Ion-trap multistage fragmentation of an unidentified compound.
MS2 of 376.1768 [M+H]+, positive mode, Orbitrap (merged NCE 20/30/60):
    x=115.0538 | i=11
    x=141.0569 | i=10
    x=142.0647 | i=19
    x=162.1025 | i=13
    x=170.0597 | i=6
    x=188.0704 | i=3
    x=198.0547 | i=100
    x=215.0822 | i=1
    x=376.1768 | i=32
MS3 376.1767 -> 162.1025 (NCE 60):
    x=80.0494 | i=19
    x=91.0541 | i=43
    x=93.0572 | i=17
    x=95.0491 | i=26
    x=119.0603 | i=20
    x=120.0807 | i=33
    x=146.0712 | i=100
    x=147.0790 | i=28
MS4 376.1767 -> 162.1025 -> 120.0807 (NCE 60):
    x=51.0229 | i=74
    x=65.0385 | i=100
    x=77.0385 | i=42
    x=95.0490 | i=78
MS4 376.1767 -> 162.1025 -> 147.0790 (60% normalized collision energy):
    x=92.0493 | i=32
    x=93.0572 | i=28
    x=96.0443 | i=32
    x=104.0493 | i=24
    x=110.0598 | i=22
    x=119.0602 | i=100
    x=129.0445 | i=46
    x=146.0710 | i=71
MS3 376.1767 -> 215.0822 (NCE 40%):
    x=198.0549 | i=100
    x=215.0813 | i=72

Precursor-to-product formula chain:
C21H22N5O2+ -(C12H10N2O2)-> C9H12N3+ -(CH2N2)-> C8H10N+
C21H22N5O2+ -(C12H10N2O2)-> C9H12N3+ -(CH3)-> C8H9N3+
C21H22N5O2+ -(C9H11N3)-> C12H11N2O2+
formula: C21H21N5O2
smiles: c1ccncc1Oc1ccc(C(=O)N2CCCC(c3ccnc(N)n3)C2)cc1
